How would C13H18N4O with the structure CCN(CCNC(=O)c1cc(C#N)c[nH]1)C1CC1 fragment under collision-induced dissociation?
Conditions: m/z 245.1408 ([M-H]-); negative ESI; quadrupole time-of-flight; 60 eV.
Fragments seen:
over 30% at m/z 90.0232	91.0308.
5 to 30% at m/z 89.0145	116.0259	117.0452	118.0173	160.0513.
